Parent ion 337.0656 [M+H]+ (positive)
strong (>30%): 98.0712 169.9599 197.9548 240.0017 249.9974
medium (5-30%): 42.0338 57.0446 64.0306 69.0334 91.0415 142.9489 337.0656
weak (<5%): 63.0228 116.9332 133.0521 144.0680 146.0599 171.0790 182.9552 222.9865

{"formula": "C14H17BrN4O", "fragments": "240.0017 C10H11BrNO+; 197.9548 C7H5BrNO+; 169.9599 C6H5BrN+; 98.0712 C4H8N3+; 91.0415 C6H5N+; 69.0334 C4H5O+; 42.0338 C2H4N+", "rdbe": "8", "smiles": "Cc1nc(C)n(CC(C)C(=O)Nc2ccc(Br)cc2)n1", "name": "N-(4-bromophenyl)-3-(3,5-dimethyl-1H-1,2,4-triazol-1-yl)-2-methylpropanamide", "instrument": "Orbitrap ID-X, MSn scans merged into one pseudo-MS2", "collision_energy": "NCE 20/30/40/60 merged"}
